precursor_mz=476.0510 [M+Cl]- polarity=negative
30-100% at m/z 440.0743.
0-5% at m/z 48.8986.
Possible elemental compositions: C21H19N3O4S2 (-0.2 ppm), C13H20F4NO9P (+0.9 ppm), C11H21Cl2F3N7O2P (-1.7 ppm); 143 CHNOPSFCl formulas within 5 ppm
Elemental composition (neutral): C21H19N3O4S2
Fragment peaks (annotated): 440.0743 C21H18N3O4S2-
Give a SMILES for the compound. c1cccc2c1S(=O)(=O)N=C2Nc1ccc(S(=O)(=O)Nc2cc(C)ccc2C)cc1
Instrument: Orbitrap ID-X
Which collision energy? NCE 15%
